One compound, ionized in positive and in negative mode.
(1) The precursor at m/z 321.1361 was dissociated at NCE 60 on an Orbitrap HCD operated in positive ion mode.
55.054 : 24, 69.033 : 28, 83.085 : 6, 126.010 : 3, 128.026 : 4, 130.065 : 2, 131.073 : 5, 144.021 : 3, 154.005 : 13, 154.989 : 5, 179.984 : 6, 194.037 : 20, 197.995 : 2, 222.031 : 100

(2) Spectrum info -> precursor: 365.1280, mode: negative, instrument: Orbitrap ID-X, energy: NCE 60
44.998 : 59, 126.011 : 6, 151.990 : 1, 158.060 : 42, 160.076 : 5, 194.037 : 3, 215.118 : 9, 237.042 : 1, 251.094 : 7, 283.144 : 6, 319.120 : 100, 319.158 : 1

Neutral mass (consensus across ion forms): 320.1288 from 321.1361 as [M+H]+; 320.1298 from 365.1280 as [M+HCOO]-
Question: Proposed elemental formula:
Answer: C17H21ClN2O2
Question: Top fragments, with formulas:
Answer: from the [M+H]+ precursor, 222.031 C11H9ClNO2+, 194.037 C10H9ClNO+, 154.005 C7H5ClNO+, 69.033 C4H5O+, 55.054 C4H7+
Question: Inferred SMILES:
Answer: O=C(NC1CCCCC1)c1cc(NC(=O)C2CC2)ccc1Cl
